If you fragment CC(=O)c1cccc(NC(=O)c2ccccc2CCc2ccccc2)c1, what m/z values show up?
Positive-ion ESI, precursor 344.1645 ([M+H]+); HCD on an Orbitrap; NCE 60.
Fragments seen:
91.054:86[C7H7+] 103.054:999[C8H7+] 105.069:47[C8H9+] 131.049:205[C9H7O+] 191.085:35[C15H11+] 194.072:24[C14H10O+]
